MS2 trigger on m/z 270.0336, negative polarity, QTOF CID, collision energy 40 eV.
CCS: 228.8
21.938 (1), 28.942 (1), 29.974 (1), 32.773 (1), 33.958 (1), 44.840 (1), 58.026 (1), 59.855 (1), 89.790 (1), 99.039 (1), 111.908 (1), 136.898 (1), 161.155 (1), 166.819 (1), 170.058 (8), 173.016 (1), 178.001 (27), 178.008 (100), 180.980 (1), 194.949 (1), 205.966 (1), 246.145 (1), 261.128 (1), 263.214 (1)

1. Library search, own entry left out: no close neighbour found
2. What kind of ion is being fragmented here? [M-H]-
3. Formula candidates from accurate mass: C12H11ClFNO3 (-1.0 ppm), C7H12Cl2FN5O (+2.2 ppm), C13H6FN3O3 (+5.7 ppm), C18H6FNO (-9.1 ppm); 34 CHNOPSFCl formulas within 10 ppm
4. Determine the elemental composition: C12H11ClFNO3
5. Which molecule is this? (2R)-1-(5-chloro-2-fluorobenzoyl)pyrrolidine-2-carboxylic acid
6. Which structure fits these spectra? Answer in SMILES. c1cc(F)c(C(=O)N2CCCC2C(=O)O)cc1Cl
